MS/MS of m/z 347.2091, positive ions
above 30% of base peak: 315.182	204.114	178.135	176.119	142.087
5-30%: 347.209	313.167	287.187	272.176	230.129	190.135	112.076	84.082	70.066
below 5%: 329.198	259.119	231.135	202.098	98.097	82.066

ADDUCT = [M+H]+
FORMULA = C18H26N4O3
SMILES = O=C(Nc1ccc(N2CCCCC2)nc1)C1CCCN(C(=O)OC)C1
INSTRUMENT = Bruker timsTOF Pro 2
COLLISION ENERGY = 40 eV
CCS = 187.9
